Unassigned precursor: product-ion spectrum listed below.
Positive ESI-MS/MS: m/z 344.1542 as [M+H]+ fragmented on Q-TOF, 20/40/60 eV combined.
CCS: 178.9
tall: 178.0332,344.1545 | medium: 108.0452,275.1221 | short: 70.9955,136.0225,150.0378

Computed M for [M+H]+: 344.1542 - 1.0073 = 343.1469
50 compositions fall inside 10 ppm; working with C17H21N5OS (+0.7 ppm; RDBE 10).
Candidate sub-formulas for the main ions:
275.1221 C15H19N2OS+, loss of C2H3N3
178.0332 C9H8NOS+, loss of C8H14N4
Q: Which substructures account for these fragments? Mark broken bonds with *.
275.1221 *CC1CCCN(Cc2csc(-c3ccc(C)o3)n2)C1
178.0332 *Cc1csc(-c2ccc(C)o2)n1
Best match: Cc1ccc(-c2nc(CN3CCCC(Cn4cncn4)C3)cs2)o1 [C17H21N5OS]
Stereochemistry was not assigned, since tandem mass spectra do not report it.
